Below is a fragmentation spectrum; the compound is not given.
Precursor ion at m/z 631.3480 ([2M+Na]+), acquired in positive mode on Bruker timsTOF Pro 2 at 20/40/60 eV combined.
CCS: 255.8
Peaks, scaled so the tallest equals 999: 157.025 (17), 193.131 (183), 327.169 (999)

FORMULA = C17H24N2O3
GROUPS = amide, phenol, benzene ring
NAME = 3-cyclohexyl-3-[(2-hydroxy-5-methylphenyl)formamido]propanamide
SMILES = Cc1ccc(O)c(C(=O)NC(CC(N)=O)C2CCCCC2)c1
